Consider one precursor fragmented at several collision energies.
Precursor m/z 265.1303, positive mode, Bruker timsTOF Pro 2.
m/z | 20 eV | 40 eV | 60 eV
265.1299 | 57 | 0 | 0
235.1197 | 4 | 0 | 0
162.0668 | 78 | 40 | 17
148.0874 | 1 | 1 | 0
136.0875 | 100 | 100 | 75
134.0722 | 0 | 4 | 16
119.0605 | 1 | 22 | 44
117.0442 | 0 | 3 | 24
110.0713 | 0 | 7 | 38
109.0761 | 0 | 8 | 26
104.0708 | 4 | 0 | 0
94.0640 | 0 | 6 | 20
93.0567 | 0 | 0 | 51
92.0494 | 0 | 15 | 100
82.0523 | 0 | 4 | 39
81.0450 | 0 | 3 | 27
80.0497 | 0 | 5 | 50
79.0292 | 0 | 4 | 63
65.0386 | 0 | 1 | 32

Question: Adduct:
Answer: [M+H]+
Question: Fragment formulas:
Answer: 162.0668 C8H8N3O+, 136.0875 C7H10N3+, 134.0722 C7H8N3+, 119.0605 C7H7N2+, 117.0442 C7H5N2+, 82.0523 C4H6N2+, 81.0450 C4H5N2+, 79.0292 C4H3N2+
Question: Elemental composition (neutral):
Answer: C12H16N4O3
Question: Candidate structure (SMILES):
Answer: O=C(NCC1COCO1)Nc1ccc(C2CC2)nn1
